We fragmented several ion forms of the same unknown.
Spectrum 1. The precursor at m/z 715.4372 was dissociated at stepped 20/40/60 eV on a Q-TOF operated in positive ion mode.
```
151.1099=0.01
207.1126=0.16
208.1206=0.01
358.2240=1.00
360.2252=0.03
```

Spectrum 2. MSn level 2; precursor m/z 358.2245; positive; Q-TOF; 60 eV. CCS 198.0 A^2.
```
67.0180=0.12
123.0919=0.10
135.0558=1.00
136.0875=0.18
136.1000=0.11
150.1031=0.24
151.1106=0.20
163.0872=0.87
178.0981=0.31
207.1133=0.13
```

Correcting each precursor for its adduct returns 357.2150 from 715.4372 as [2M+H]+; 357.2172 from 358.2245 as [M+H]+.
Q: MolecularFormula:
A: C19H27N5O2
Q: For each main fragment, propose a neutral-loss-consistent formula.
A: from the [M+H]+ precursor, 178.0981 C9H12N3O+, 163.0872 C9H11N2O+, 150.1031 C8H12N3+, 136.0875 C7H10N3+, 135.0558 C7H7N2O+
Q: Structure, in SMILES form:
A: CC1OC(C)Cc2c(C(=O)NCc3ccnc(N(C)C)c3)nn(CC)c21
